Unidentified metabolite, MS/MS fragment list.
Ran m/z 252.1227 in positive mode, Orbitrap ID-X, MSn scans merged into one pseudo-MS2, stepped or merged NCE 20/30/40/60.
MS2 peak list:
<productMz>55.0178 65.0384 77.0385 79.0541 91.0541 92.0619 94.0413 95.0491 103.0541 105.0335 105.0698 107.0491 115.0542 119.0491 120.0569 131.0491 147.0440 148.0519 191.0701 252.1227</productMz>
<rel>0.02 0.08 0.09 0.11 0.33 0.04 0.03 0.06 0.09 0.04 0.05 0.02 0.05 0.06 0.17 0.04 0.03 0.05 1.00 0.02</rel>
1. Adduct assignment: [M+H]+
2. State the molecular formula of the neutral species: C13H17NO4
3. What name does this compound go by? Alibendol
4. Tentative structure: C=CCc1cc(OC)c(O)c(C(=O)NCCO)c1
